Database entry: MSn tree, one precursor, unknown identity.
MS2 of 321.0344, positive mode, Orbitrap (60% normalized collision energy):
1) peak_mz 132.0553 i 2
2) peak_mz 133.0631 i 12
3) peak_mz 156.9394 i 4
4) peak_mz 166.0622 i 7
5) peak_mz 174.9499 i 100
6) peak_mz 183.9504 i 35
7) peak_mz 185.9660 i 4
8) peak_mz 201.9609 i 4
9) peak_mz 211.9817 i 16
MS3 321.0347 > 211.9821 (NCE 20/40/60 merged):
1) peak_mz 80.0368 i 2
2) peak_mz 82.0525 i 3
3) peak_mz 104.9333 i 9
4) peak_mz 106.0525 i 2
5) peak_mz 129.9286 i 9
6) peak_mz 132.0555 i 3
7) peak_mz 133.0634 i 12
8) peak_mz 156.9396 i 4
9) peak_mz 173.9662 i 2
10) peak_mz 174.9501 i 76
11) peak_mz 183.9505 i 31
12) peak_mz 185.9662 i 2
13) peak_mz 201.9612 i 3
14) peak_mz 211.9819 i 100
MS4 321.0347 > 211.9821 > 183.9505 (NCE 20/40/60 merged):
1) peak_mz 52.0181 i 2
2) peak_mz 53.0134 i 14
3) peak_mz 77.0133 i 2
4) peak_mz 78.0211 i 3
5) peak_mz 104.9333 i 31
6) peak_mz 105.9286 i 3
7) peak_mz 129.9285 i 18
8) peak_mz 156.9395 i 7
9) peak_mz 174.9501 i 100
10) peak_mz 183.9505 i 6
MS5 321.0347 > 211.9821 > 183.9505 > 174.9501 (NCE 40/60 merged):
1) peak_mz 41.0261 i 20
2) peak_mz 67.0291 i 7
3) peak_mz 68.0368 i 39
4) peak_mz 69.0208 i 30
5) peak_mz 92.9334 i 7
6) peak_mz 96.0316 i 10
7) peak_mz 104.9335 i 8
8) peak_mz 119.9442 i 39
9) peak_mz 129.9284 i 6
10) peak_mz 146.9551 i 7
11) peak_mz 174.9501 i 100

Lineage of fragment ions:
C13H14BrN4O+ -(C6H7NO)-> C7H7BrN3+ -(C2H4)-> C5H3BrN3+
1. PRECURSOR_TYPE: [M+H]+
2. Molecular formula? C13H13BrN4O
3. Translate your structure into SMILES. Cc1cc(OC2CN(c3ncc(Br)cn3)C2)ccn1
